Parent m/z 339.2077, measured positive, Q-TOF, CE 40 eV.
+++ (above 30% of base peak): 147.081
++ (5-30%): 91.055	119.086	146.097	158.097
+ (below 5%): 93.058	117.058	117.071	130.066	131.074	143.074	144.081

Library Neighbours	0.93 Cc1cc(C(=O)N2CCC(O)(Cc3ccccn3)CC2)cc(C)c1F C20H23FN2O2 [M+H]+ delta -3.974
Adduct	[M+H]+
Formula	C21H26N2O2
Fragments	158.097 C11H12N+, 147.081 C10H11O+, 146.097 C10H12N+
Rdbe	10
Smiles	CC(C)c1ccc(C(=O)N2CCC(O)(Cc3ccccn3)CC2)cc1
Name	1-[4-(propan-2-yl)benzoyl]-4-[(pyridin-2-yl)methyl]piperidin-4-ol
